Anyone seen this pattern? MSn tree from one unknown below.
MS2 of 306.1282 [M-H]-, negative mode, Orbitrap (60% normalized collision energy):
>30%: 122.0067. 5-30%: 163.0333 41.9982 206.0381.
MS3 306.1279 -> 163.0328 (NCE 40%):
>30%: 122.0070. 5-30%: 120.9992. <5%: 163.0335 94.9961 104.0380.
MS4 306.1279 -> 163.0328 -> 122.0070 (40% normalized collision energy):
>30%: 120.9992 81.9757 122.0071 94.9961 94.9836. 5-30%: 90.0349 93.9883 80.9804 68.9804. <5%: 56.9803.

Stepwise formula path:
C15H20N3O2S- -(C7H13NO2)-> C8H7N2S- -(C2H3N)-> C6H4NS-
What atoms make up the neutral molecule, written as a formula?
C15H21N3O2S
Enter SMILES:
Cc1nc(-c2c[nH]c(C(=O)NC(C)(C)C(C)(C)O)c2)cs1
